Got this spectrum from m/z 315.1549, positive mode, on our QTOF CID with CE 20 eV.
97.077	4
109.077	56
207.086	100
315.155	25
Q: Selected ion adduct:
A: [M+H]+
Q: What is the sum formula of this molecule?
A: C13H17F3N6
Q: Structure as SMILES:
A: Cc1nc(CNc2nc(N(C)C)cc(C(F)(F)F)n2)[nH]c1C
